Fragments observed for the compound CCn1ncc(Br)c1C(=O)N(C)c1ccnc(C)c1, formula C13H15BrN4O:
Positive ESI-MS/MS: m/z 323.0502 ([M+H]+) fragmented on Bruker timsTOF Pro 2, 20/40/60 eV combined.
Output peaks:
79.0299; 0.02 / 79.0431; 0.14 (C5H5N+) / 80.0386; 0.04 / 108.0706; 0.04 (C6H8N2+) / 125.0692; 0.03 / 158.9559; 0.03 (C4H4BrN2+) / 172.9347; 0.20 (C4H2BrN2O+) / 185.9674; 0.27 (C5H5BrN3+) / 200.9690; 0.03 / 213.9986; 1.00 (C7H9BrN3+) / 214.9978; 0.05 / 323.0501; 0.22 (C13H16BrN4O+)
